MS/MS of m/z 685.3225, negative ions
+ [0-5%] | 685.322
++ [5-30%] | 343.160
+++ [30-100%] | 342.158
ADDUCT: [2M-H]-
FORMULA: C17H21N5O3
FRAGMENTS: 342.158 C17H20N5O3-
SMILES: CCn1nnnc1-c1cccc(NC(=O)C2CCC(C(=O)O)CC2)c1
INSTRUMENT: Bruker timsTOF Pro 2
COLLISION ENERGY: 20 eV
CCS: 267.7
